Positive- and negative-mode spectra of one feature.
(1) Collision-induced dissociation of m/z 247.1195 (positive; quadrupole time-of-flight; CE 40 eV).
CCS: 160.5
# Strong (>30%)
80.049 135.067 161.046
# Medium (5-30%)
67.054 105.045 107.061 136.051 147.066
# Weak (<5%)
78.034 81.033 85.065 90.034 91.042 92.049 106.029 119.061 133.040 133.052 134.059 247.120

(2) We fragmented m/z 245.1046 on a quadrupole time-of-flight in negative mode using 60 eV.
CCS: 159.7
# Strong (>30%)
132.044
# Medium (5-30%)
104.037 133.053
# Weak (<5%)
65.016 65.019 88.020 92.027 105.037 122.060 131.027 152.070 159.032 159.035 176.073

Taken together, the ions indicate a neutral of 246.1122 from 247.1195 as [M+H]+; 246.1119 from 245.1046 as [M-H]-.
formula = C12H14N4O2
fragments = from the [M+H]+ precursor, 161.046 C7H5N4O+, 147.066 C7H7N4+, 135.067 C6H7N4+, 80.049 C5H6N+, 67.054 C5H7+
smiles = c1cc(NC(=O)C2CCCOC2)cc2nn[nH]c12
name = N-(1H-1,2,3-benzotriazol-5-yl)oxane-3-carboxamide
